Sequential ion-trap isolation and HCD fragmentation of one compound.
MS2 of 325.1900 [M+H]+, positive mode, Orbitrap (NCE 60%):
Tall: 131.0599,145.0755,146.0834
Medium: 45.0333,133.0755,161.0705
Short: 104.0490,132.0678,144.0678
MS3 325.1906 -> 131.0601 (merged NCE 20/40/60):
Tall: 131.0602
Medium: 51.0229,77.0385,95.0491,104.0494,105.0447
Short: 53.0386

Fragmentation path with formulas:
C20H25N2O2+ -(C12H18O2)-> C8H7N2+
Determine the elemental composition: C20H24N2O2. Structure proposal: COCn1c(COc2cc(C)ccc2C(C)C)nc2ccccc21.
